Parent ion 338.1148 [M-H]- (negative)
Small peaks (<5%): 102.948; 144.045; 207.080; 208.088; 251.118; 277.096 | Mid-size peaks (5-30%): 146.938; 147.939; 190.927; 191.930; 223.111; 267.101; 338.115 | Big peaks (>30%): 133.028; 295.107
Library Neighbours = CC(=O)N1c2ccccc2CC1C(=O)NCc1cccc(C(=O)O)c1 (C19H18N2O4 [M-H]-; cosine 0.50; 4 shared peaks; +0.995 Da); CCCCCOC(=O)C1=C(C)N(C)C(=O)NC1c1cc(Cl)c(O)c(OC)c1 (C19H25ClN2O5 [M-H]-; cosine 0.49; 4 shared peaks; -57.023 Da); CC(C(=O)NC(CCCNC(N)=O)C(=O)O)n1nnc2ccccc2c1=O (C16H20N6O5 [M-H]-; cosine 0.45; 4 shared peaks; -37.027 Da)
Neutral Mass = 339.1219
Formula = C18H17N3O4
Precursor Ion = C18H16N3O4-
Fragments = 295.107 C17H15N2O3-; 277.096 C17H13N2O2-; 251.118 C16H15N2O-; 144.045 C9H6NO-; 133.028 C8H5O2-
Smiles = COc1ccc(C(CC2OC(=O)c3ccccc32)=NNC(N)=O)cc1
Instrument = Orbitrap ID-X
Collision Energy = 15% (normalized)
